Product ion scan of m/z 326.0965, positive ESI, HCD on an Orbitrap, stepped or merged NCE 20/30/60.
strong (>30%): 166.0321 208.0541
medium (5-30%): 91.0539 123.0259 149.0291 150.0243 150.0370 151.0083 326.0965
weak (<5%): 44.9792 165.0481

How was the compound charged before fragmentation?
[M+H]+
Precursor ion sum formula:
C17H16N3O2S+
Major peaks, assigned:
208.0541 C9H10N3OS+; 165.0481 C8H9N2S+; 150.0243 C7H6N2S+; 123.0259 C7H7S+; 91.0539 C7H7+
Peak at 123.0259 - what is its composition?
C7H7S+
Precursor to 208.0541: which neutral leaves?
C8H6O
Provide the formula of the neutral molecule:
C17H15N3O2S
Assigned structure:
CSc1ccccc1-c1nnc(NC(=O)Cc2ccccc2)o1
